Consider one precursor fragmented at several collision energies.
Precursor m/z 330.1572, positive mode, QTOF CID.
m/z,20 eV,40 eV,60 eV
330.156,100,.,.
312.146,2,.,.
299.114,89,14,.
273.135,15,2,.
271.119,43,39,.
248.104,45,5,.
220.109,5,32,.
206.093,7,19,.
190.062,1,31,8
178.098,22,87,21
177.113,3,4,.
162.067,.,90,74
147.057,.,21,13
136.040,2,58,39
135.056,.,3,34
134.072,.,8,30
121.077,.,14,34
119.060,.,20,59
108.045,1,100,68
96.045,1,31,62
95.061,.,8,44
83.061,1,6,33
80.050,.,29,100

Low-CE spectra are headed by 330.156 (C16H20N5O3+); high-CE spectra are headed by 80.050 (C5H6N+).
The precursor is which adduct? [M+H]+. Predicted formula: C16H19N5O3. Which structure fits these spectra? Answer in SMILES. CN1C(=O)CC(NC(=O)c2cc(C3CC3)no2)C1c1ccnn1C. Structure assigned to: 3-cyclopropyl-N-[(2R,3R)-1-methyl-2-(1-methyl-1H-pyrazol-5-yl)-5-oxopyrrolidin-3-yl]-1,2-oxazole-5-carboxamide.
